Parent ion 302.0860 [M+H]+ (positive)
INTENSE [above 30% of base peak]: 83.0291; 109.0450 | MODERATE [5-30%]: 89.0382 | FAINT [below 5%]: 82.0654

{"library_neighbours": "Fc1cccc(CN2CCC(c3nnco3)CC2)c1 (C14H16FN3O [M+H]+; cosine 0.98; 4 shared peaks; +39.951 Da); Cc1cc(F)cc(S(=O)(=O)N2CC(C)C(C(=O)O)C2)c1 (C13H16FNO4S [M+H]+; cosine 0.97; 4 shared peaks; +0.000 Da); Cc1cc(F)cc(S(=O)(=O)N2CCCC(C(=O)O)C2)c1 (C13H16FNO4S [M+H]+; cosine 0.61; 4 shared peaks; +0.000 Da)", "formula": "C13H16FNO4S", "precursor_ion": "C13H17FNO4S+", "fragments": "109.0450 C7H6F+; 89.0382 C7H5+", "smiles": "Cc1cc(S(=O)(=O)N2CCC(C)(C(=O)O)C2)ccc1F", "instrument": "Bruker timsTOF Pro 2", "collision_energy": "60 eV", "ccs": "161.6"}
